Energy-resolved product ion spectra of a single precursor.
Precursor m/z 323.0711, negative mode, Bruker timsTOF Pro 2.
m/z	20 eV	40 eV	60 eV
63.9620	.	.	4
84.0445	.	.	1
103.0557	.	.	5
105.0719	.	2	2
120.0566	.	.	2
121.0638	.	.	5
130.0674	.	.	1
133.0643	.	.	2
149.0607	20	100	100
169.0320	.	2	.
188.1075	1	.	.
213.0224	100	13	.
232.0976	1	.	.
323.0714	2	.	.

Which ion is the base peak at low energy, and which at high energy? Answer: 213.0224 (C9H9O4S-) and 149.0607 (C9H9O2-), respectively.
ADDUCT: [M-H]-
FRAGMENTS: 213.0224 C9H9O4S-; 149.0607 C9H9O2-
FORMULA: C14H16N2O5S
SMILES: c1(NS(=O)(=O)c2cc(C(=O)O)cc(C)c2C)cnoc1CC
